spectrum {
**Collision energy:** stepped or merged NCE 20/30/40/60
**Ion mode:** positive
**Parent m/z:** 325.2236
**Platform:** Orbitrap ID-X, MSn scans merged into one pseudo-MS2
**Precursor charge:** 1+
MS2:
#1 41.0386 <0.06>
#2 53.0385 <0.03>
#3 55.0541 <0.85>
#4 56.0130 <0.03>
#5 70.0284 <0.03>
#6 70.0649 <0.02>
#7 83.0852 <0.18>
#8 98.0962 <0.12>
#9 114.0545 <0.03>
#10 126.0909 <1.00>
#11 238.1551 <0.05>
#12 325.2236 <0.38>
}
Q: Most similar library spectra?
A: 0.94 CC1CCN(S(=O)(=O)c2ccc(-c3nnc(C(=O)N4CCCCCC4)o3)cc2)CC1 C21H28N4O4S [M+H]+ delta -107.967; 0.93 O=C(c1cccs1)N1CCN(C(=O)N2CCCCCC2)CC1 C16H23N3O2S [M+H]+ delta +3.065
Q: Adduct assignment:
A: [M+H]+
Q: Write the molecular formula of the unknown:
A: C16H28N4O3
Q: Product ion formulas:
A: 238.1551 C12H20N3O2+, 126.0909 C7H12NO+, 98.0962 C6H12N+, 83.0852 C6H11+, 56.0130 C2H2NO+, 55.0541 C4H7+, 41.0386 C3H5+
Q: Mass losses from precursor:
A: C4H9NO (morpholine) to 238.1551
Q: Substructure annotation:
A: urea, piperazine, morpholine
Q: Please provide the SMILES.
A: O=C(N1CCCCCC1)N1CCN(C(=O)N2CCOCC2)CC1
